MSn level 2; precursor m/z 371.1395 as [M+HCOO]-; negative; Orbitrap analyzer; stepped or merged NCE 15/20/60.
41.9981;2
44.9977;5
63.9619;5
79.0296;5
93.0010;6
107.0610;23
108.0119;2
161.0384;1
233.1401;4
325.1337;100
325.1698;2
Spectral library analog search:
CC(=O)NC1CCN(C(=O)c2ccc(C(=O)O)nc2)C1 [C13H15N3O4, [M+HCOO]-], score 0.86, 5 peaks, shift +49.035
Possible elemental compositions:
C14H22N4O3S (+0.1 ppm), C12H24FN2O5P (+1.9 ppm), C22H18N2O (-1.9 ppm), C11H23FN4O4S (-3.4 ppm), C11H20F6N2O2 (-4.9 ppm); 21 CHNOPSFCl formulas within 5 ppm
Q: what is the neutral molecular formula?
C14H22N4O3S
Hallmark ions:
41.9981 = cyanate
Any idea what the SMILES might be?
CCc1ncncc1C(=O)NC1CCN(S(=O)(=O)CC)CC1
Which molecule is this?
N-[1-(ethanesulfonyl)piperidin-4-yl]-4-ethylpyrimidine-5-carboxamide
